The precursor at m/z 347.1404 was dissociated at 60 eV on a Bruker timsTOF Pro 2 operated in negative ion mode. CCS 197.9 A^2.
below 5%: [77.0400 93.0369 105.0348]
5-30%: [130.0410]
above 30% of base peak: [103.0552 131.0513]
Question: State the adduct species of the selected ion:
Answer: [M-H]-
Question: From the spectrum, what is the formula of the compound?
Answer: C21H20N2O3
Question: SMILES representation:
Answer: C1CC(=O)N(c2ccc(CNC(=O)C3=Cc4ccccc4OC3)cc2)C1
Question: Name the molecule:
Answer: N-{[4-(2-oxopyrrolidin-1-yl)phenyl]methyl}-2H-chromene-3-carboxamide
